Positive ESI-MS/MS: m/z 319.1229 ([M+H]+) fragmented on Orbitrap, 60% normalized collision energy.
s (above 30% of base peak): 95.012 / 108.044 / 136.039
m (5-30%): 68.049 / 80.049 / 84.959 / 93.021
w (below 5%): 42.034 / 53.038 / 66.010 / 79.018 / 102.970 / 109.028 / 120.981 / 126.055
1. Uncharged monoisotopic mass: 318.1150
2. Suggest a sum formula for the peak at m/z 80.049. C5H6N+
3. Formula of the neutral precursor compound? C15H18N4O2S
4. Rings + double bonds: 9
5. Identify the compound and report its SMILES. COc1ccc(C(=O)N2CCN(c3nc(C)cs3)CC2)cn1
